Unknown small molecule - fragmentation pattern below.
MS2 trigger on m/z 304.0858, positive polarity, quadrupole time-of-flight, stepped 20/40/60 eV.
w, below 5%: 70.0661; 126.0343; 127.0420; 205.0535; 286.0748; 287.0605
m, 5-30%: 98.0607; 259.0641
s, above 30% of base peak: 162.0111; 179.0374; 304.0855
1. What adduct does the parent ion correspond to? [M+H]+
2. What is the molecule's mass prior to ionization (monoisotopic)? 303.0775
3. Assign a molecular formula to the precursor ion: C15H15ClN3O2+
4. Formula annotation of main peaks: 259.0641 C14H12ClN2O+, 179.0374 C9H8ClN2+, 162.0111 C9H5ClN+, 127.0420 C9H5N+, 98.0607 C5H8NO+
5. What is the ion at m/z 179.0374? C9H8ClN2+
6. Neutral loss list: CH3NO (formamide (or NH3 + CO)) to 259.0641
7. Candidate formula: C15H14ClN3O2
8. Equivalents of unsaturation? 10
9. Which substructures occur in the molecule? amide, lactam, benzene ring, pyridine, aryl chloride
10. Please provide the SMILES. O=C1CCCC(C(=O)Nc2ccc3ccc(Cl)cc3n2)N1
